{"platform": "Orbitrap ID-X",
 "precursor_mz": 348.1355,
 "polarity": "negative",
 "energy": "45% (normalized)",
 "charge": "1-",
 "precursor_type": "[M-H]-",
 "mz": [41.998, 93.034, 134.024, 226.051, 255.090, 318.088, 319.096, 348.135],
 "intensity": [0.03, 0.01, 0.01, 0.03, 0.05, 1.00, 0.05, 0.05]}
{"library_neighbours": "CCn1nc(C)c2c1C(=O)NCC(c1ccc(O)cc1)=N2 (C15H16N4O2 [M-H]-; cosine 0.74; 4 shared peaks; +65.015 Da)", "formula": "C20H19N3O3", "rdbe": "13", "groups": "amide, benzene ring", "smiles": "CCOc1ccc(C(=O)Nc2ccc(Oc3ccc(C)nn3)cc2)cc1"}
